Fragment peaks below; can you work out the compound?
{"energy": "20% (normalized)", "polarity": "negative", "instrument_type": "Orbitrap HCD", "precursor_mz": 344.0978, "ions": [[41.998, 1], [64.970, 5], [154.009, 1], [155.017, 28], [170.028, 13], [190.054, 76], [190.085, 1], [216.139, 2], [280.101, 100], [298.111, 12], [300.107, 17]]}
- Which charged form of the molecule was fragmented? [M-H]-
- Suggest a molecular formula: C15H20FNO5S
- Structure, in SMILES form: Fc1c(C(=O)O)cc(C)cc1S(=O)(=O)NCC1CCOCC1C
